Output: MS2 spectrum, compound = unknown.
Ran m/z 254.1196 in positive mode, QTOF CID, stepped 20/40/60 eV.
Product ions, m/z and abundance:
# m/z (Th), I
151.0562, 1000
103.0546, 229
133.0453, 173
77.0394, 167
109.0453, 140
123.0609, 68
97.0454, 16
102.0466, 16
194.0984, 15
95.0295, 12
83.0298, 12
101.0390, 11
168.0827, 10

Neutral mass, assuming [M+H]+: 254.1196 - 1.0073 = 253.1123 Da.
Of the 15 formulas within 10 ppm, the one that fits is C13H16FNO3 (+3.6 ppm, RDBE 6).
Annotated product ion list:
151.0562 C9H8FO+, loss of C4H9NO2
133.0453 C9H6F+, loss of C4H11NO3
123.0609 C8H8F+, loss of C5H9NO3
109.0453 C7H6F+, loss of C6H11NO3; fluorobenzyl
103.0546 C8H7+, loss of C5H10FNO3
Proposed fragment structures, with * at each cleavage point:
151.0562 *C(=O)c1cc(F)ccc1CC
123.0609 *c1cc(F)ccc1CC
109.0453 *Cc1ccc(F)cc1*
103.0546 *c1ccc(CC)c(*)c1
ID: CCc1ccc(F)cc1C(=O)NC(C)CC(=O)O  FORMULA: C13H16FNO3
